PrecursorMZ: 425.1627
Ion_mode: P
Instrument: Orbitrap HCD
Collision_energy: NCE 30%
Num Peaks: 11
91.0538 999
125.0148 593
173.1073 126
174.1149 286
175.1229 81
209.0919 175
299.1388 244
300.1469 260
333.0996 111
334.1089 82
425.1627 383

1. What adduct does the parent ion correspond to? [M+H]+
2. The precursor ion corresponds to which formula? C24H26ClN2O3+
3. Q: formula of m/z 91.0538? C7H7+
4. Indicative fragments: 125.0148 = chlorobenzyl, 91.0538 = benzyl/tropylium
5. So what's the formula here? C24H25ClN2O3
6. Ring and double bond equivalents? 13
7. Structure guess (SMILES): O=c1cc(CN2CCN(Cc3ccccc3)CC2)occ1OCc1cccc(Cl)c1
